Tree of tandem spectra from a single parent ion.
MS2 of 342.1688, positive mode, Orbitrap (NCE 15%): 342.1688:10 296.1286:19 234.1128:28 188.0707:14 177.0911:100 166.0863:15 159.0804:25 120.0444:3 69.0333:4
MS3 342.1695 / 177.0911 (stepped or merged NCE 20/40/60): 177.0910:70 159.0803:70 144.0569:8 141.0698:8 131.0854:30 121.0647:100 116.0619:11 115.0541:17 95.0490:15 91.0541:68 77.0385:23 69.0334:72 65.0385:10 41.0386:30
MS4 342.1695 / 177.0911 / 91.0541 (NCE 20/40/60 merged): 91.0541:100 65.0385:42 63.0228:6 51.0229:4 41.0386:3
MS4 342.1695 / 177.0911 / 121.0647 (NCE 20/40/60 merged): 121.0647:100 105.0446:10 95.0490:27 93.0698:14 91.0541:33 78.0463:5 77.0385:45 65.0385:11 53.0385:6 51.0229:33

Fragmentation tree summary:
C20H24NO4+, minus C9H11NO2 gives C11H13O2+, minus C4H6O2 gives C7H7+
C20H24NO4+, minus C9H11NO2 gives C11H13O2+, minus C3H4O gives C8H9O+
Question: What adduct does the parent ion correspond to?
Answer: [M+H]+
Question: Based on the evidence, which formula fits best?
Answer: C20H23NO4
Question: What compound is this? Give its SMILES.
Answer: CCOC(=O)c1ccccc1NC(=O)CCCOc1ccccc1C
